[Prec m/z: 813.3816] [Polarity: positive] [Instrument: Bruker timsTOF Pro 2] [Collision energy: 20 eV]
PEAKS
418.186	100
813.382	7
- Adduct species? [2M+Na]+
- Which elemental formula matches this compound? C21H25N5O3
- Any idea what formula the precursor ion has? C42H50N10NaO6+
